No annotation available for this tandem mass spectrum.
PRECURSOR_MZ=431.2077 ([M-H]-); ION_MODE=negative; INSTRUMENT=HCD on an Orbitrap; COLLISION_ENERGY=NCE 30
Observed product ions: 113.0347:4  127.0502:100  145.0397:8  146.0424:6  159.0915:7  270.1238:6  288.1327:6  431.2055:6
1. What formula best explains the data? C25H28N4O3
2. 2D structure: CCC(NC(=O)c1cc2cc(OC)ccc2n1C)C(=O)NCCc1c[nH]c2ccccc12
